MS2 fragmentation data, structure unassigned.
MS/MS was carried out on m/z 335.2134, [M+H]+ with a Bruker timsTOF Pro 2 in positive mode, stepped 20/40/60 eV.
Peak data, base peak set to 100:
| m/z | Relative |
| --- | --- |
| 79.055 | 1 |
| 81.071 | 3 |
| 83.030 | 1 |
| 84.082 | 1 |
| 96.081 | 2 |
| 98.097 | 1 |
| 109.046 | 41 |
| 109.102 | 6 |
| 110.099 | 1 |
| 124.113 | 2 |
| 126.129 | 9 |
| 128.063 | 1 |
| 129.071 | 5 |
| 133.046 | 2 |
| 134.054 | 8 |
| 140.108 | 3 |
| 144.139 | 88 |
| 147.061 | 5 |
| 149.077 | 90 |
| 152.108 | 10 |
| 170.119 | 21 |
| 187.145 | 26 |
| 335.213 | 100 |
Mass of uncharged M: 334.2057
Which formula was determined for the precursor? C19H28FN2O2+
Give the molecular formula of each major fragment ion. 149.077 C10H10F+; 144.139 C8H18NO+; 109.046 C7H6F+
m/z 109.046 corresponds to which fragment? C7H6F+
Determine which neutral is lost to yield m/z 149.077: C9H18N2O2
Motif-indicating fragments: 109.046 = fluorobenzyl
Top-ranked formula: C19H27FN2O2
Index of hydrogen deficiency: 7
Does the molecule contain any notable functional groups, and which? alcohol; urea; benzene ring; aryl fluoride
Top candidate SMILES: N1(C(=O)NC2CCCc3ccc(F)cc32)CCCC(CCO)CC1
